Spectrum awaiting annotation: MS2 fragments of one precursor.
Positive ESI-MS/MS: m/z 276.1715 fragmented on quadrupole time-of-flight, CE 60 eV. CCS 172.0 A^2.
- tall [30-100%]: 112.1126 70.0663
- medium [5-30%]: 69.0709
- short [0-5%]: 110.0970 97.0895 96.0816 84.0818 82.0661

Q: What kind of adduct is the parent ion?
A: [M+H]+
Q: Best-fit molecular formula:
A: C15H21N3O2
Q: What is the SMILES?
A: Cc1cc(-c2noc(CN3CCC(C)CC3)n2)c(C)o1
Q: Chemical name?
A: 1-{[3-(2,5-dimethylfuran-3-yl)-1,2,4-oxadiazol-5-yl]methyl}-4-methylpiperidine
